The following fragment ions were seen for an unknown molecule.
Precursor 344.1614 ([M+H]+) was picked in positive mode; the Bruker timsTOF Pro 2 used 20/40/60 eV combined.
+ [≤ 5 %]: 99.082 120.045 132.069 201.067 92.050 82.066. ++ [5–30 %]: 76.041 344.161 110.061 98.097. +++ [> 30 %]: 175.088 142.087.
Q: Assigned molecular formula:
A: C18H21N3O4
Q: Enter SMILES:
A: COC(=O)NC1(C(=O)Nc2cccc(-c3ncc(C)o3)c2)CCCC1
Q: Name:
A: methyl N-(1-{[3-(5-methyl-1,3-oxazol-2-yl)phenyl]carbamoyl}cyclopentyl)carbamate
